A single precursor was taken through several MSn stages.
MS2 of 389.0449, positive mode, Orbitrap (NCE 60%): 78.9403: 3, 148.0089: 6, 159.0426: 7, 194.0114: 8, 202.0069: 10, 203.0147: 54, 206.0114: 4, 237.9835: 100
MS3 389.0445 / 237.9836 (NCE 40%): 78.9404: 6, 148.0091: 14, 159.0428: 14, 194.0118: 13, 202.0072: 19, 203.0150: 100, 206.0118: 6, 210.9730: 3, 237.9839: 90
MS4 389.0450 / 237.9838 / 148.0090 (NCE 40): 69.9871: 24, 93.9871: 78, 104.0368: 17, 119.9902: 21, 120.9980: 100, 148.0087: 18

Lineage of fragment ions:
C15H13ClF3N4OS+, minus C6H8F3N gives C9H5ClN3OS+
1. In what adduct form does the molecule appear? [M+H]+
2. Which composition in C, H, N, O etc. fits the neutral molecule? C15H12ClF3N4OS
3. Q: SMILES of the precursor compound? FC(F)(F)C12CC1CN(C(=O)Nc1cnc(-c3ccc(Cl)s3)nc1)C2
